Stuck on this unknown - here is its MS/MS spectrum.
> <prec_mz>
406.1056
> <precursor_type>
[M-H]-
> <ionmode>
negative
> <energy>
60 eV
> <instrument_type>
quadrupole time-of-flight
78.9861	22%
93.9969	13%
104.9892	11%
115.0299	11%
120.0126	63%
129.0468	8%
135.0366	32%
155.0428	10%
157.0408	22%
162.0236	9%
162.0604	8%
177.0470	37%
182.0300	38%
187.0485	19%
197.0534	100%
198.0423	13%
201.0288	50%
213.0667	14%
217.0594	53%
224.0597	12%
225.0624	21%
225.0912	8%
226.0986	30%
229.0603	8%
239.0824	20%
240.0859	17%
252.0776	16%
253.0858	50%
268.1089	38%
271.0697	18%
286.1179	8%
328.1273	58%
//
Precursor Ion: C16H19F3N3O4S-
Fragments: 328.1273 C15H17F3N3O2-, 217.0594 C9H8F3N2O-, 201.0288 C8H4F3N2O-, 197.0534 C9H7F2N2O-, 177.0470 C9H6FN2O-, 157.0408 C9H5N2O-, 120.0126 C3H6NO2S-, 78.9861 CH3O2S-
Formula: C16H20F3N3O4S
Groups: amide; sulfonamide; benzene ring; piperidine; trifluoromethyl
Smiles: C1C(C(=O)Nc2ccc(NC(C)=O)cc2C(F)(F)F)CCCN1S(C)(=O)=O
